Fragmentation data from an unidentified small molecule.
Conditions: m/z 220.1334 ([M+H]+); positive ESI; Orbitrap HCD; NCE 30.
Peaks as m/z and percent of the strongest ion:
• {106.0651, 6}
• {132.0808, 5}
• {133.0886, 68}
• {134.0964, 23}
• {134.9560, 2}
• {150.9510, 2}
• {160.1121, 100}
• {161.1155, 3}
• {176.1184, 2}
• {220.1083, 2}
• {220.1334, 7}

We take [M+H]+, so the intact neutral weighs 220.1334 - 1.0073 = 219.1261 Da.
Filtering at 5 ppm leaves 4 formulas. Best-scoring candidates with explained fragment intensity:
C13H17NO2 +0.9 ppm, 96%
C6H17N7S -2.2 ppm, 0%
C8H18ClN5 +4.8 ppm, 0%
m/z 160.1121: C11H14N+ (C13H17NO2); unassigned (C6H17N7S).
Given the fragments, C13H17NO2 is the most plausible formula (+0.9 ppm; RDBE 6).
Breaking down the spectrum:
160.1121 C11H14N+, loss of acetic acid (C2H4O2)
134.0964 C9H12N+, loss of C4H6O2
133.0886 C9H11N+, loss of C4H7O2
132.0808 C9H10N+, loss of C4H8O2
106.0651 C7H8N+, loss of C6H10O2
Identified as C1CCc2ccccc2N1C(C)CC(=O)O (molecular formula C13H17NO2).
